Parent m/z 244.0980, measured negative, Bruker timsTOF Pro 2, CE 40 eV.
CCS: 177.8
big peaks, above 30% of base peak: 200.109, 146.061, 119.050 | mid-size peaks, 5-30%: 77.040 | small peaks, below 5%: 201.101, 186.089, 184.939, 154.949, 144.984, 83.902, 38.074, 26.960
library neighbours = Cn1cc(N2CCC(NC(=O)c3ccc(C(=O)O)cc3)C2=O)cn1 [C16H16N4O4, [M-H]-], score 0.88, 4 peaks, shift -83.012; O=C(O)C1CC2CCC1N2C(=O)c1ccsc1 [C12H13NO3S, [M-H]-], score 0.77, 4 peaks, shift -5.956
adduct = [M-H]-
candidate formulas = C14H15NO3 (+0.3 ppm), C7H15N7OS (-2.5 ppm), C11H16FNO4 (-4.3 ppm), C12H12FN5 (-9.8 ppm); 12 CHNOPSFCl formulas within 10 ppm
formula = C14H15NO3
precursor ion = C14H14NO3-
fragments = 200.109 C13H14NO-; 146.061 C9H8NO-; 77.040 C6H5-
rdbe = 8
smiles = O=C(O)c1cccc(C(=O)NC2CC=CCC2)c1
name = 3-[(cyclohex-3-en-1-yl)carbamoyl]benzoic acid
